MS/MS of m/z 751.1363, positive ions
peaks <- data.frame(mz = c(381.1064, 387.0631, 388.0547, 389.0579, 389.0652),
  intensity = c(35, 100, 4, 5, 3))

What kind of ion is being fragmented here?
[2M+Na]+
Neutral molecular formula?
C14H18F2N2O3S2
Molecular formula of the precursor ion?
C28H36F4N4NaO6S4+
Instrument:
Bruker timsTOF Pro 2
Energy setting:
20/40/60 eV combined
Collision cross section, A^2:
259.5
